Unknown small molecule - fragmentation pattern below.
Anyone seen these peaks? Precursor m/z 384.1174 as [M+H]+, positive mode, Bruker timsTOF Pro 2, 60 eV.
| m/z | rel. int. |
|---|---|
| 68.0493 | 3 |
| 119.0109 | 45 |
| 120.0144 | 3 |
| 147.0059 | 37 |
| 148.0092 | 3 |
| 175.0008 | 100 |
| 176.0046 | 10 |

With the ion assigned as [M+H]+, the free molecule has mass 384.1174 - 1.0073 = 383.1101.
Accurate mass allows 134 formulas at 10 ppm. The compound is C17H16F3N3O4 (+2.2 ppm, 10 rings plus double bonds).
Candidate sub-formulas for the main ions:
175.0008 C7H2F3O2+, loss of C10H15N3O2
147.0059 C6H2F3O+, loss of C11H15N3O3
119.0109 C5H2F3+, loss of C12H15N3O4
It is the C17H16F3N3O4 compound drawn as COC1CC(c2nc(C3CC3)no2)N(C(=O)c2cc(F)c(F)c(O)c2F)C1.
